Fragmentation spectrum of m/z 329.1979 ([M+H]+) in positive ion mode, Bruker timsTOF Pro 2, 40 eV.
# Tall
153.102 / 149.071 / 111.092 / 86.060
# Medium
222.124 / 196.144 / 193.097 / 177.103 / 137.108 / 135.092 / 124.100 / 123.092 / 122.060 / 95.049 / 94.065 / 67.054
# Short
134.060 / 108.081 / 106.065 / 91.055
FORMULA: C18H24N4O2
SMILES: Cc1cccc(NC(=O)N2CCOCC2c2c(C)nn(C)c2C)c1
